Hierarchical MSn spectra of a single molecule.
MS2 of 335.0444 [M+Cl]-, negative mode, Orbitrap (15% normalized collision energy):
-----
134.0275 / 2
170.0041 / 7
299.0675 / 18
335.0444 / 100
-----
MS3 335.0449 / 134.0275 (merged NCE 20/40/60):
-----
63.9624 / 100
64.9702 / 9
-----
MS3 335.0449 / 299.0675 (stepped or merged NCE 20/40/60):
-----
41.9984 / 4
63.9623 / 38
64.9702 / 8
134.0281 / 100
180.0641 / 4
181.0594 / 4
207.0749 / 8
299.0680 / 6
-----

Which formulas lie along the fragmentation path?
C10H15ClF3N2O3S-, minus C6H7ClF3NO gives C4H8NO2S-
C10H15ClF3N2O3S-, minus ClH gives C10H14F3N2O3S-
FORMULA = C10H15F3N2O3S
SMILES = O=C(NCC1(C(F)(F)F)CC1)N1CCS(=O)(=O)CC1
